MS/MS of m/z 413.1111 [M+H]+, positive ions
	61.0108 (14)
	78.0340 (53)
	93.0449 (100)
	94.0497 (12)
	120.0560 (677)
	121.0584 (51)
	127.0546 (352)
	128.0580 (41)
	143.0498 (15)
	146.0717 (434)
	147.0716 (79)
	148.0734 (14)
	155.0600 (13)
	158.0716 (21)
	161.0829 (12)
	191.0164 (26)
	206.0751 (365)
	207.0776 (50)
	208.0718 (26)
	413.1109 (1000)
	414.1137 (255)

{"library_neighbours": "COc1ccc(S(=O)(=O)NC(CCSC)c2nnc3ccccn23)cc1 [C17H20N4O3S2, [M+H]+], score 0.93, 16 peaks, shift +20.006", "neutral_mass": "412.1028", "formula": "C20H20N4O2S2", "fragments": "206.0751 C10H12N3S+; 146.0717 C8H8N3+; 127.0546 C10H7+; 120.0560 C6H6N3+", "rdbe": "13", "smiles": "n12ccccc1nnc2C(CCSC)NS(=O)(=O)c1cccc2ccccc12", "name": "N-[3-(methylsulfanyl)-1-{[1,2,4]triazolo[4,3-a]pyridin-3-yl}propyl]naphthalene-1-sulfonamide", "instrument": "Bruker timsTOF Pro 2", "collision_energy": "stepped 20/40/60 eV", "ccs": "192.7"}
